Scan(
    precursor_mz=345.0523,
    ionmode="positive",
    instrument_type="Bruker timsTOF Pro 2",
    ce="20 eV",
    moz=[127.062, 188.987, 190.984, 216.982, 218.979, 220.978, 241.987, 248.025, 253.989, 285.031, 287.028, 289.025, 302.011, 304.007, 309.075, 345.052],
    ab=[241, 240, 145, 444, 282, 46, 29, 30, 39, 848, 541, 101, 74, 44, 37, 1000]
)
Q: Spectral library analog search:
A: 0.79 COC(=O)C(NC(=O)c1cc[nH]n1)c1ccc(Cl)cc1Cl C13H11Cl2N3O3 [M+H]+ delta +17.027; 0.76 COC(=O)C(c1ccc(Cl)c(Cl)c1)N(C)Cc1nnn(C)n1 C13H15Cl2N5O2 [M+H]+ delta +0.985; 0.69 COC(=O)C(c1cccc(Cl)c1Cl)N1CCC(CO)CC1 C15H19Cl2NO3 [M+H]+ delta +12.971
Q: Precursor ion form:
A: [M+H]+
Q: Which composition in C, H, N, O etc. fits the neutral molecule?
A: C13H14Cl2N4O3
Q: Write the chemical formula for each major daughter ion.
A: 285.031 C11H11Cl2N4O+; 253.989 C10H6Cl2N3O+; 216.982 C9H7Cl2O2+; 188.987 C8H7Cl2O+; 127.062 C4H7N4O+
Q: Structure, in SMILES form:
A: COC(=O)C(c1ccc(Cl)c(Cl)c1)N(C)Cc1nc(=O)[nH][nH]1
Q: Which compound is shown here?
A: methyl 2-(3,4-dichlorophenyl)-2-{methyl[(5-oxo-2,5-dihydro-1H-1,2,4-triazol-3-yl)methyl]amino}acetate
